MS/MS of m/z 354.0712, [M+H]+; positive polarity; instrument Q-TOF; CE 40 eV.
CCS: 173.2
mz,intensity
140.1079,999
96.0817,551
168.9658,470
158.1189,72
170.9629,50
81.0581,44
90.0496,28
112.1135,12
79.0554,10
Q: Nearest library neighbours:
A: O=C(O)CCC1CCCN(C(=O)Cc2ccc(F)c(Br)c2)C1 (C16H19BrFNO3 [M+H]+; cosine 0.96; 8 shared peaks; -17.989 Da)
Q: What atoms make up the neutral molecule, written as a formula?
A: C16H20BrNO3
Q: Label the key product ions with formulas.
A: 168.9658 C7H6Br+; 158.1189 C8H16NO2+; 140.1079 C8H14NO+; 96.0817 C6H10N+; 81.0581 C5H7N+
Q: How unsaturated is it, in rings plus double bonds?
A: 7
Q: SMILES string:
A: O=C(O)CCC1CCCN(C(=O)Cc2ccc(Br)cc2)C1
